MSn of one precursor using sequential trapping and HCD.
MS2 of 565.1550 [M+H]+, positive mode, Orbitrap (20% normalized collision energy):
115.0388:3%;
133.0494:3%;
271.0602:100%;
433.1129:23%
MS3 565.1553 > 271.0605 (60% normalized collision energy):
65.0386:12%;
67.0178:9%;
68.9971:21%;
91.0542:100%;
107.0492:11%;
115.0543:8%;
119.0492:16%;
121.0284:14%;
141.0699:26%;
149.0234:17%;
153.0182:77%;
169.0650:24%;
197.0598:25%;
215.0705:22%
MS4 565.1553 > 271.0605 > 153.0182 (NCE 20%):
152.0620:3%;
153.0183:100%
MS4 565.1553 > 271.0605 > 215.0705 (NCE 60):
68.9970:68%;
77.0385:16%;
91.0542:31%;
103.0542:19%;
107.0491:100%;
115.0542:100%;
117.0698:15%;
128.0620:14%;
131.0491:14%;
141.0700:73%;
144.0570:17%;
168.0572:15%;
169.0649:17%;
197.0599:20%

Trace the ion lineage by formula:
C26H29O14+ -(C11H18O9)-> C15H11O5+ -(C8H6O)-> C7H5O4+
C26H29O14+ -(C11H18O9)-> C15H11O5+ -(C2O2)-> C13H11O3+
Formula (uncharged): C26H28O14
Name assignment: Ambocin
SMILES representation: O=c1c(-c2ccc(O)cc2)coc2cc(OC3OC(COC4OCC(O)(CO)C4O)C(O)C(O)C3O)cc(O)c12
Which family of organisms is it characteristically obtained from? Fabaceae
